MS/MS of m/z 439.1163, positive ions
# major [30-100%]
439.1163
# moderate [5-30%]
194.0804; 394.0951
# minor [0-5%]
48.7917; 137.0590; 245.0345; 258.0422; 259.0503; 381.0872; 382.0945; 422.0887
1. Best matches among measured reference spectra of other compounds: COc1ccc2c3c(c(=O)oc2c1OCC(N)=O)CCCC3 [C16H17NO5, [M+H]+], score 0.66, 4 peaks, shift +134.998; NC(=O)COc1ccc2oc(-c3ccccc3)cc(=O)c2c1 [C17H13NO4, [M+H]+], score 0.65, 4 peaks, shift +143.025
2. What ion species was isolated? [M+H]+
3. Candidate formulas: C19H21F2N4O2PS (-0.2 ppm), C22H19ClN4O4 (-1.0 ppm), C16H28ClN4O2PS2 (+2.4 ppm), C11H20ClF4N8O2P (+4.3 ppm); 143 CHNOPSFCl formulas within 5 ppm
4. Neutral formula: C22H19ClN4O4
5. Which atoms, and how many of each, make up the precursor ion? C22H20ClN4O4+
6. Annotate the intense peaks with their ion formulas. 394.0951 C21H17ClN3O3+, 194.0804 C10H12NO3+
7. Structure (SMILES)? COc1cc(CNc2ccc(Cl)c(-c3nc4ncccc4o3)c2)ccc1OCC(N)=O
8. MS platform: Orbitrap ID-X
9. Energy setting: NCE 20%
